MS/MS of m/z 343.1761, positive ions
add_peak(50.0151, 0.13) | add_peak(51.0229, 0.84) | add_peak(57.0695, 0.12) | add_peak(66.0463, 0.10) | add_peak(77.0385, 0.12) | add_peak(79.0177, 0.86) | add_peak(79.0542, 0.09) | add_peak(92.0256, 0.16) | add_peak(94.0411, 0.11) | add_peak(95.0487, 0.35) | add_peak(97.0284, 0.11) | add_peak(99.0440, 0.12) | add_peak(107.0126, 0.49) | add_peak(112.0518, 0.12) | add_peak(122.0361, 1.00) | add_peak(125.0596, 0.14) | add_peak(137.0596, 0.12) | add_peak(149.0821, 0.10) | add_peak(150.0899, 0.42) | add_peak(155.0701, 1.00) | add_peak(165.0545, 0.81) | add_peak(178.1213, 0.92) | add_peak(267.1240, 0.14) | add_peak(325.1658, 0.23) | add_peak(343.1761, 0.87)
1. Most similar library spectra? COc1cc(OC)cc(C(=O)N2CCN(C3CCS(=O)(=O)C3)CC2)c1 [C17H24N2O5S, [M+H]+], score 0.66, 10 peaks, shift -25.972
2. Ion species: [M+H]+
3. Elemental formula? C18H22N4O3
4. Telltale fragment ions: 77.0385 = phenyl, 57.0695 = butyl cation
5. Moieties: amide, methoxy, benzene ring, pyrrolidine, pyrimidine
6. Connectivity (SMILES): COc1cc(OC)cc(C(=O)NCc2ccnc(N3CCCC3)n2)c1
7. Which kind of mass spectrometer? Orbitrap ID-X, MSn scans merged into one pseudo-MS2
8. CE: stepped or merged NCE 20/40/45/60
